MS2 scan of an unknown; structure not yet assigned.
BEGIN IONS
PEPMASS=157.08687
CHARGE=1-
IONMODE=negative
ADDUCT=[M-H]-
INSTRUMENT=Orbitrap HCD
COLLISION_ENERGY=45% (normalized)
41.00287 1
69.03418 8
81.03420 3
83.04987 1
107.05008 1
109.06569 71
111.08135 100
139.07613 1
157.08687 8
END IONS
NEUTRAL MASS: 158.0943
PRECURSOR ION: C8H13O3-
FRAGMENTS: 111.08135 C7H11O-; 109.06569 C7H9O-; 69.03418 C4H5O-
NEUTRAL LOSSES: CH2O2 (formic acid (or H2O + CO)) to 111.08135, C4H8O2 (C4H8O2) to 69.03418
FORMULA: C8H14O3
RDBE: 2
GROUPS: carboxylic acid; alcohol
SMILES: CC1CCC(O)(C(=O)O)CC1
